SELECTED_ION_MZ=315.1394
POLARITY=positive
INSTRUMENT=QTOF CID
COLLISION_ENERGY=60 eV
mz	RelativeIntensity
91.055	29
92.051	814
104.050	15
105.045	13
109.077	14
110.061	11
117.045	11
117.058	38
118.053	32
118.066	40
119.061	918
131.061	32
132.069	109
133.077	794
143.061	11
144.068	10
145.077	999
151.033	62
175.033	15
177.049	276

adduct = [M+H]+
formula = C15H18N6S
smiles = n1nnc(SCc2cn3cccc(C)c3n2)n1C1CCCC1
